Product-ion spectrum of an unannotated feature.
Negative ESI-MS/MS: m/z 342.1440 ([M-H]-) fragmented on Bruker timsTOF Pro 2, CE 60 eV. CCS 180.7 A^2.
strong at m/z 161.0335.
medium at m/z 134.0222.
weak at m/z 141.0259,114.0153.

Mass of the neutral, [M-H]- basis: 342.1440 + 1.0073 = 343.1513 Da
Formula: C16H20F3N3O2, +1.5 ppm, RDBE 7 (one of 52 candidates at 10 ppm).
My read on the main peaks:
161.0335 C6H4F3N2-, loss of C10H15NO2
141.0259 C6H3F2N2-, loss of C10H16FNO2
These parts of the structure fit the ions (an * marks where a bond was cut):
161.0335 *Nc1cc(C(F)(F)F)ccn1
All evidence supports C16H20F3N3O2 with the connectivity CCCC(=O)N1CCCCC1C(=O)Nc1cc(C(F)(F)F)ccn1.
